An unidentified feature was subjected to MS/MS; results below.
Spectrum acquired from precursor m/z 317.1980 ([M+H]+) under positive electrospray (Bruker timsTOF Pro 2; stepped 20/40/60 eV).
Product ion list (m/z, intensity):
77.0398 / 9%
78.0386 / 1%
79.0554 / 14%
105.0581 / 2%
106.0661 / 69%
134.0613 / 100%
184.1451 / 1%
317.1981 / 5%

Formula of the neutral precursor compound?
C17H24N4O2
Proposed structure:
CC(C)N1C(=O)NC2CN(C(=O)c3cc[nH]c3C3CC3)CCC21
